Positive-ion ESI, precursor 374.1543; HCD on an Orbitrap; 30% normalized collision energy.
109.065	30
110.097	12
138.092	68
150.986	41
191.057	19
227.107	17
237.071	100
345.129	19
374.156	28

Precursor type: [M+H]+. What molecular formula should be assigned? C19H23N3O3S. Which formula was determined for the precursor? C19H24N3O3S+. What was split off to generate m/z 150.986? C12H21N3O. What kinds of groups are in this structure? amide, secondary amine, piperidine, piperazine, furan, thiophene. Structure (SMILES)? O=C(c1cc2occc2s1)N1CCN(C(=O)C2CC23CCNCC3)CC1.
